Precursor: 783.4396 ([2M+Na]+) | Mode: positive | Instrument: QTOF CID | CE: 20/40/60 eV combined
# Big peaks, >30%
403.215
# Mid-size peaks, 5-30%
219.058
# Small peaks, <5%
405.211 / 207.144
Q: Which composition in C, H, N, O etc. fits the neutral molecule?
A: C19H32N4O2S
